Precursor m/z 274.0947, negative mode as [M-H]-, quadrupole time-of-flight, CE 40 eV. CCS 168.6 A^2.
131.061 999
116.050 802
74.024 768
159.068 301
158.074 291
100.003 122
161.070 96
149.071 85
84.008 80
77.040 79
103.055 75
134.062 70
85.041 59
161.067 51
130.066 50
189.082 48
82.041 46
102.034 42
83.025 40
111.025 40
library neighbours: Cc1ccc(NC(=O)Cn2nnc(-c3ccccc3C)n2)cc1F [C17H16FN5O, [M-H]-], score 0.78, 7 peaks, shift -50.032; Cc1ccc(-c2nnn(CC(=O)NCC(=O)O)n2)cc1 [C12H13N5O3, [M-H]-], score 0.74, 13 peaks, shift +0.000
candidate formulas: C12H13N5O3 (+0.5 ppm), C8H18FNO8 (+1.2 ppm), C9H14FN5O4 (-3.7 ppm), C9H19F2NO4S (+6.1 ppm), C12H16ClF2N3 (+6.9 ppm); 22 CHNOPSFCl formulas within 10 ppm
formula: C12H13N5O3
fragments: 159.068 C8H7N4-, 158.074 C9H8N3-, 100.003 C3H2NO3-, 84.008 C3H2NO2-, 77.040 C6H5-, 74.024 C2H4NO2-
groups: carboxylic acid; amide; benzene ring
smiles: Cc1ccccc1-c1nnn(CC(=O)NCC(=O)O)n1
name: 2-{2-[5-(2-methylphenyl)-2H-1,2,3,4-tetrazol-2-yl]acetamido}acetic acid
